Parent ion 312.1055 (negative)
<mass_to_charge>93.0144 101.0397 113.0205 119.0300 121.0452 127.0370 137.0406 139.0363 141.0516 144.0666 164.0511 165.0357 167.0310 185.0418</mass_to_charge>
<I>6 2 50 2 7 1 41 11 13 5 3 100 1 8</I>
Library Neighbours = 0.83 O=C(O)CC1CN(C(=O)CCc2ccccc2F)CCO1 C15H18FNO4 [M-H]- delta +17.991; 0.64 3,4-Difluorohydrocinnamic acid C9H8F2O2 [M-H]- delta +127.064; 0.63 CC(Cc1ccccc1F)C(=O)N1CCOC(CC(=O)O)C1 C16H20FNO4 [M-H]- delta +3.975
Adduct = [M-H]-
Formula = C15H17F2NO4
Name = 2-{4-[3-(2,5-difluorophenyl)propanoyl]morpholin-2-yl}acetic acid
Smiles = O=C(O)CC1CN(C(=O)CCc2cc(F)ccc2F)CCO1
Instrument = Bruker timsTOF Pro 2
Collision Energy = 40 eV
Ccs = 170.6
